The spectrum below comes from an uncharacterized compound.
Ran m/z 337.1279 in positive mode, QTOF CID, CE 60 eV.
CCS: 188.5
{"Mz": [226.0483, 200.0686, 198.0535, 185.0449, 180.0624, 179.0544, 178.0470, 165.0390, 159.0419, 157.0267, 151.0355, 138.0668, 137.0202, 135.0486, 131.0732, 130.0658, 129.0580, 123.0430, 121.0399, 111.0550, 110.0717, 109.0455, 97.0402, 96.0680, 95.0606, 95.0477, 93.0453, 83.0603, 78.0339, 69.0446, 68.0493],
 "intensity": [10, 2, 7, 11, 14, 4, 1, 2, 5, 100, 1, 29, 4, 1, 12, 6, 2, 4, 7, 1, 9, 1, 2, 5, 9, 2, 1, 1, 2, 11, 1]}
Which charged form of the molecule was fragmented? [M+H]+
Provide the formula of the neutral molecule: C16H15F3N4O
Tentative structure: Cc1n[nH]c(C)c1NC(=O)c1cc2cc(C(F)(F)F)ccc2n1C
